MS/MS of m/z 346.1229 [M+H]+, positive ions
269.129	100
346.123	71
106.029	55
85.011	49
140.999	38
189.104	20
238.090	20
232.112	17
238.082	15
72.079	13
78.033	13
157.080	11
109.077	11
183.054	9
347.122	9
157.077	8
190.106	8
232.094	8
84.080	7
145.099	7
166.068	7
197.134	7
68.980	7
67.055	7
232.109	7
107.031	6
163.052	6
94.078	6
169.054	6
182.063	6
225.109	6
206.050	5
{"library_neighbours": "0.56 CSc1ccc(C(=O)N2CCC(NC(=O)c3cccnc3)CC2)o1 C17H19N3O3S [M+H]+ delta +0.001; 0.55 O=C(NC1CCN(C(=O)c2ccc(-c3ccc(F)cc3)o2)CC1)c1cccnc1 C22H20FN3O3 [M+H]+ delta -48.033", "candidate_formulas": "C22H16FNO2 (-2.6 ppm), C17H19N3O3S (+2.6 ppm), C16H22Cl2FN3 (-5.4 ppm), C13H23Cl2F2N3O (-8.7 ppm); 73 CHNOPSFCl formulas within 10 ppm", "formula": "C17H19N3O3S", "smiles": "CSc1ccc(C(=O)NC2CCN(C(=O)c3ccncc3)CC2)o1", "name": "5-(methylsulfanyl)-N-[1-(pyridine-4-carbonyl)piperidin-4-yl]furan-2-carboxamide", "instrument": "Bruker timsTOF Pro 2", "collision_energy": "stepped 20/40/60 eV", "ccs": "184.8"}
